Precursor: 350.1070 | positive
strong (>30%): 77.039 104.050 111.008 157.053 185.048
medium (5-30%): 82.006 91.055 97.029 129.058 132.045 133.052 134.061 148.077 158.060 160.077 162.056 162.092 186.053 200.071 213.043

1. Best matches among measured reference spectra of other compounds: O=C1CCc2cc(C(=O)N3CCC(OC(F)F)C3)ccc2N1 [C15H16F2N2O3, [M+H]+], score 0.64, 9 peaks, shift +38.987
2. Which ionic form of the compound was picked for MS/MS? [M+H]+
3. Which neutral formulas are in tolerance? C12H22F3NO3S2 (+1.2 ppm), C11H21F2NO7S (-2.7 ppm), C9H15F4N5O5 (-3.5 ppm), C17H19NO5S (+3.8 ppm); 83 CHNOPSFCl formulas within 10 ppm
4. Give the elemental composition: C17H19NO5S
5. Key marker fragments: 77.039 = phenyl
6. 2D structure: COc1cccc2c1CCCCN2C(=O)c1ccc(S(C)(=O)=O)o1
7. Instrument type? Bruker timsTOF Pro 2
8. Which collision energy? 60 eV
